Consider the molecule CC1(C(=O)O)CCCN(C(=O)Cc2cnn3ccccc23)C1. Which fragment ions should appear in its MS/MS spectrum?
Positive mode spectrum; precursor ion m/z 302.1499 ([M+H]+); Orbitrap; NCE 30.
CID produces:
98.0963 419 C6H12N+
126.0912 32 C7H12NO+
131.0603 999 C8H7N2+
144.1018 209 C7H14NO2+
159.0552 115 C9H7N2O+
256.1447 163 C15H18N3O+
302.1503 69 C16H20N3O3+
